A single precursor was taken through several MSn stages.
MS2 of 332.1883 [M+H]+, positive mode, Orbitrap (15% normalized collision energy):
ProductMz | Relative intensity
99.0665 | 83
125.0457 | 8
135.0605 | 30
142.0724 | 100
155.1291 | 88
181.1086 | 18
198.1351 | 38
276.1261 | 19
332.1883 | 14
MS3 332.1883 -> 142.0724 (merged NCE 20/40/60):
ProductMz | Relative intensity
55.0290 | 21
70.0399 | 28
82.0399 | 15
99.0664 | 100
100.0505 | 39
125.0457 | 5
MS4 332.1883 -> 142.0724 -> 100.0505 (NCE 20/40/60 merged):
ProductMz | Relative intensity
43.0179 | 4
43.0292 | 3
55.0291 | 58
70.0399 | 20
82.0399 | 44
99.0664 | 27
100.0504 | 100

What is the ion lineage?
C17H23FN5O+ -(C13H15F)-> C4H8N5O+ -(CH2N2)-> C3H6N3O+
1. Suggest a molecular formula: C17H22FN5O
2. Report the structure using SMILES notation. CC(C)(C)n1ncnc1CNC(=O)NC1CCc2cc(F)ccc21
